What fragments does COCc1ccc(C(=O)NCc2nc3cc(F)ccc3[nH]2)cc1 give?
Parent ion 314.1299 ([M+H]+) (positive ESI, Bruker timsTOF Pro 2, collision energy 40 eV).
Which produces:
89.039:64[C7H5+] 91.054:2[C7H7+] 118.042:3 121.065:9[C8H9O+] 149.060:100[C9H9O2+]
Collision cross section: 180.1
